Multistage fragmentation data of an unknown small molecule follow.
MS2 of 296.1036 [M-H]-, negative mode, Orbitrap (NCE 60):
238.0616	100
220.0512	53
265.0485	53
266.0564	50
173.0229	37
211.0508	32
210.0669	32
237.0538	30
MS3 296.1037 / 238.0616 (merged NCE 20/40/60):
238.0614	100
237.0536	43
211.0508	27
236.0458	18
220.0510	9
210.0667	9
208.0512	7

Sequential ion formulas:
C16H14N3O3-, minus C3H6O gives C13H8N3O2-
Neutral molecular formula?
C16H15N3O3
Propose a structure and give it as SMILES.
COc1cc2ncnc(Nc3ccc(O)cc3)c2cc1OC
Identity:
JANEX-1
